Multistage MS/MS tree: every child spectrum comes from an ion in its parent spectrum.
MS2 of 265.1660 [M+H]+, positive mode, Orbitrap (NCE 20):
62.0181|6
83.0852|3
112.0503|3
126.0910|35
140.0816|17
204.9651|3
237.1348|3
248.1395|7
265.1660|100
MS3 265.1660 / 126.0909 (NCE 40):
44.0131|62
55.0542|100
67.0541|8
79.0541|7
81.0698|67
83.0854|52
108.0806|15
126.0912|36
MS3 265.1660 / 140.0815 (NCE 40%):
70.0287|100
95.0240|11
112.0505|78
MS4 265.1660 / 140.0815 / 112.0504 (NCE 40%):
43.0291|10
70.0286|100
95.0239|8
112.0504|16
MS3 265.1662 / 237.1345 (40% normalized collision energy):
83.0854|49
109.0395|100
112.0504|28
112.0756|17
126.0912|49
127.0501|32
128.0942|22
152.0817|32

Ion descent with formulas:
C13H21N4O2+, minus C6H9N3O gives C7H12NO+
C13H21N4O2+, minus C7H11NO gives C6H10N3O+, minus C2H4 gives C4H6N3O+
C13H21N4O2+, minus C2H4 gives C11H17N4O2+
Neutral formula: C13H20N4O2. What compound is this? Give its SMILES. CCOc1ccnc(NC2CCC(C(N)=O)CC2)n1.
